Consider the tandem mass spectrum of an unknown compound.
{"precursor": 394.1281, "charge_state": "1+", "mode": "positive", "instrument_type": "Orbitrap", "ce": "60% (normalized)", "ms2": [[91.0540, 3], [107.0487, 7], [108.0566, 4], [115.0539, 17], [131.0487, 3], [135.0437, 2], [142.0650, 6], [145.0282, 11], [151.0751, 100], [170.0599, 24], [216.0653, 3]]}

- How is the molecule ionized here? [M+H]+
- What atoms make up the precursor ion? C22H20NO6+
- Any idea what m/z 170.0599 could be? C11H8NO+
- Which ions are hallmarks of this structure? 107.0487 = hydroxybenzyl, 91.0540 = benzyl/tropylium
- So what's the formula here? C22H19NO6
- double_bond_equivalents: 14
- Can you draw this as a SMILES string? COc1ccc(CC(=O)OCc2cc(-c3cc4ccccc4o3)on2)cc1OC
